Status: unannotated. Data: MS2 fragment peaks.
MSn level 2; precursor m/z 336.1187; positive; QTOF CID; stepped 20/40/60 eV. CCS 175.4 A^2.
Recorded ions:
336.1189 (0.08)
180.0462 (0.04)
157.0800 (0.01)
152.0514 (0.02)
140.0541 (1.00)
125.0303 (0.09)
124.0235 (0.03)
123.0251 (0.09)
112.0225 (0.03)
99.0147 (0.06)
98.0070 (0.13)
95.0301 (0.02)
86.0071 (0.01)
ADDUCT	[M+H]+
NEUTRAL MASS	335.1104
PRECURSOR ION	C16H19FN3O2S+
FORMULA	C16H18FN3O2S
SMILES	CCC(C)(NC(=O)CNC(=O)c1cccc(F)c1)c1nccs1
